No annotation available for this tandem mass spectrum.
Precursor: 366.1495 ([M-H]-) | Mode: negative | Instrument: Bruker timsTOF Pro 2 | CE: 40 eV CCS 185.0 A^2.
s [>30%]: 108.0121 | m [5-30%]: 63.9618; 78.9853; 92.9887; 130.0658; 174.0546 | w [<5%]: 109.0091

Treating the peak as [M-H]- leaves a neutral of 366.1495 + 1.0073 = 367.1568 Da.
Mass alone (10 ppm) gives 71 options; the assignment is C17H25N3O4S, error +0.5 ppm, RDBE 7.
Assigned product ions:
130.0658 C9H8N-, loss of C8H16N2O4S
108.0121 C2H6NO2S-, loss of C15H18N2O2
92.9887 CH3NO2S-, loss of C16H21N2O2
78.9853 CH3O2S-, loss of C16H21N3O2
63.9618 O2S-, loss of C17H24N3O2
Final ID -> Cc1ccc(C(=O)NCC(=O)N2CCC(N(C)S(C)(=O)=O)CC2)cc1 | C17H25N3O4S
